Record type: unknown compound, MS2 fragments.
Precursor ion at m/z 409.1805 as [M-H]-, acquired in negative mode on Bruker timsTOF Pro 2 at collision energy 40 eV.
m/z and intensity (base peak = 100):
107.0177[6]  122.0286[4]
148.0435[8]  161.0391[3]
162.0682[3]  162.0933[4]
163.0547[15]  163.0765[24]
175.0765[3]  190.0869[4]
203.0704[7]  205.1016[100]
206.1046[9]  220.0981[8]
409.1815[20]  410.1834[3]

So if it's [M-H]-, the molecule itself is 409.1805 + 1.0073 = 410.1878 Da.
10 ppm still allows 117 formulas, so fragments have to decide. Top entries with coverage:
C18H24F2N6O3 0.0 ppm, 99%
C16H26F4N6S +0.5 ppm, 99%
C20H30N2O5S +0.6 ppm, 99%
Same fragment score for C20H30N2O5S and C18H24F2N6O3; reported formula C20H30N2O5S (error +0.6 ppm, RDBE 7).
Subformula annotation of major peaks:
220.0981 C12H14NO3-, loss of C8H15NO2S
205.1016 C8H17N2O2S-, loss of C12H12O3
163.0765 C10H11O2-, loss of C10H18N2O3S
163.0547 C5H11N2O2S-, loss of C15H18O3
162.0933 C10H12NO-, loss of C10H17NO4S
148.0435 C5H10NO2S-, loss of C15H19NO3
107.0177 C3H7O2S-, loss of C17H22N2O3
Rough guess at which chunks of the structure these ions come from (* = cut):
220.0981 *N(*)C(=O)COc1cccc2c1OC(C)(C)C2
205.1016 *N1CCC(NS(=O)(=O)CCC)CC1
163.0765 *Oc1cccc2c1OC(C)(C)C2
163.0547 *N1CCC(NS(*)(=O)=O)CC1
It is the C20H30N2O5S compound drawn as CCCS(=O)(=O)NC1CCN(C(=O)COc2cccc3c2OC(C)(C)C3)CC1.
